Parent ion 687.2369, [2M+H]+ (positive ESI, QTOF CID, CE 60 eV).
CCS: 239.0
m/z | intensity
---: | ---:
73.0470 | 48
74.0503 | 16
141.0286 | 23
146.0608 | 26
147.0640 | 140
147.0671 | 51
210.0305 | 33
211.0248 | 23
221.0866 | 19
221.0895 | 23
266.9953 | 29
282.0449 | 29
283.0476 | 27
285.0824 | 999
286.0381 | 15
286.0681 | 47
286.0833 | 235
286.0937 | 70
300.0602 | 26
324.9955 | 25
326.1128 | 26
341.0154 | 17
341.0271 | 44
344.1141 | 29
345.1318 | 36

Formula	C18H15F2N3O2
Precursor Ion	C36H31F4N6O4+
Smiles	CNC(=O)Cn1ccc2ccc(NC(=O)c3cccc(F)c3F)cc21
